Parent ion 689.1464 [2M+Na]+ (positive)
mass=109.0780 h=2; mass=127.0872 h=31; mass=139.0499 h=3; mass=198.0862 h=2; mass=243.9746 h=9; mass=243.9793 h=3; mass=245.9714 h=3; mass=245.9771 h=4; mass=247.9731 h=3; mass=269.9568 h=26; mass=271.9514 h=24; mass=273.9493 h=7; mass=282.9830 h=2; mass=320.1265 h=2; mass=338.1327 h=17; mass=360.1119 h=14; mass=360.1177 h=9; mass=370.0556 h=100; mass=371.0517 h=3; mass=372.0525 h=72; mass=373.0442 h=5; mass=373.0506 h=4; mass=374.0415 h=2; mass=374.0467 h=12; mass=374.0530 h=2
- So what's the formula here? C15H15N3O4S
- Please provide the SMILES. CN(C)S(=O)(=O)c1ccc2c(c1)oc(=O)n2Cc1ccccn1
- Instrument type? Bruker timsTOF Pro 2
- CE: 40 eV
- Collision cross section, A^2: 248.1
